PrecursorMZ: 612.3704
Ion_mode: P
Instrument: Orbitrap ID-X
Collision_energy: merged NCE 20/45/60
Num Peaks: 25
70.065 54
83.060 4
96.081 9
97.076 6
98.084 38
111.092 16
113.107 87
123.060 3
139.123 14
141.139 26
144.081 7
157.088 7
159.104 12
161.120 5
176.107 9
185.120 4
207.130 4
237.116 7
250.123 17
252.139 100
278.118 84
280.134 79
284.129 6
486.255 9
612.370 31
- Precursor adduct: [M+H]+
- What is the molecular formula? C37H46FN5O2
- Suggested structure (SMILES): c1cc(Oc2cccc(C(=O)N3CCN(CCc4ccc(F)cc4)CC3)c2)cc2c(C)c(C)n(CCCN3CCN(C)CC3)c12
